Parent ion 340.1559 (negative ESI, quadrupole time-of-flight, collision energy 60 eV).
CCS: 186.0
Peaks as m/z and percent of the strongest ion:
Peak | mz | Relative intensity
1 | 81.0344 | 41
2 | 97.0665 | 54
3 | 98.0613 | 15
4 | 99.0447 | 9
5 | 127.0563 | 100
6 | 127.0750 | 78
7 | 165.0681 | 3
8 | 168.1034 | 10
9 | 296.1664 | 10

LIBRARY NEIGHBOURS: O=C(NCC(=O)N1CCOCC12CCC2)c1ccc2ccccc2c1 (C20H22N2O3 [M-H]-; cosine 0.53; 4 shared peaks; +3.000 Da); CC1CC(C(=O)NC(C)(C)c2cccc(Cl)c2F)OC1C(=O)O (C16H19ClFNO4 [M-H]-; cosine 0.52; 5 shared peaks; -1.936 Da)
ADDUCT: [M-H]-
FORMULA: C20H23NO4
PRECURSOR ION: C20H22NO4-
FRAGMENTS: 296.1664 C19H22NO2-, 168.1034 C9H14NO2-, 127.0563 C10H7-, 99.0447 C5H7O2-, 98.0613 C5H8NO-, 97.0665 C6H9O-, 81.0344 C5H5O-
NEUTRAL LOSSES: CO2 (carbon dioxide) to 296.1664
SMILES: c1cc2ccccc2cc1C(C)(C)NC(=O)C1CC(C)C(C(=O)O)O1
